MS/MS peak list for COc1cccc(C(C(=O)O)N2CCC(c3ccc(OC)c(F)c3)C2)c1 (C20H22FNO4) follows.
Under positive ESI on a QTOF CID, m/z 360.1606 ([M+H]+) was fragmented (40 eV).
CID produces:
109.0654 = 100, 165.0550 = 69 C9H9O3+, 137.0602 = 30 C8H9O2+, 148.0754 = 21 C9H10NO+, 94.0422 = 13, 194.0978 = 11 C11H13FNO+, 179.0868 = 10 C11H12FO+, 314.1553 = 10 C19H21FNO2+, 196.1138 = 10 C11H15FNO+, 123.0447 = 5, 133.0294 = 5, 77.0394 = 4
CCS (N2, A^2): 188.7
